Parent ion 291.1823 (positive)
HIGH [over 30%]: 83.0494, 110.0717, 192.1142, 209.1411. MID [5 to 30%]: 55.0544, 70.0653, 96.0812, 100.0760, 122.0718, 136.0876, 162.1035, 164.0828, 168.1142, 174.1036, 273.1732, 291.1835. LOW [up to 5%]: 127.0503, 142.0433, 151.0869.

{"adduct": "[M+H]+", "formula": "C15H22N4O2", "precursor_ion": "C15H23N4O2+", "fragments": "192.1142 C10H14N3O+, 168.1142 C8H14N3O+, 164.0828 C8H10N3O+, 122.0718 C6H8N3+, 110.0717 C5H8N3+, 100.0760 C5H10NO+, 83.0494 C5H7O+, 55.0544 C4H7+", "smiles": "C1COCC(Nc2ccnc(C)n2)C1NC(=O)C1CC1C", "instrument": "Orbitrap ID-X", "collision_energy": "NCE 45"}
